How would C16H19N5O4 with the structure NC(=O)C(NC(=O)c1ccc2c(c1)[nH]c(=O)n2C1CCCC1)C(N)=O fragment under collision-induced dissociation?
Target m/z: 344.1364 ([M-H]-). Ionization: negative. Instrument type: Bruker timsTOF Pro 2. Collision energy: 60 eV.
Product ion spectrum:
major [over 30%]: 132.033; 133.042 [C7H5N2O-]; 158.036 [C8H4N3O-]; 186.030 [C9H4N3O2-]; 188.046 [C9H6N3O2-] | moderate [5 to 30%]: 145.040 [C8H5N2O-]; 172.051 [C9H6N3O-]; 190.062 [C9H8N3O2-]; 200.094; 211.085; 211.090; 226.098 [C13H12N3O-]
CCS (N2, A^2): 189.8
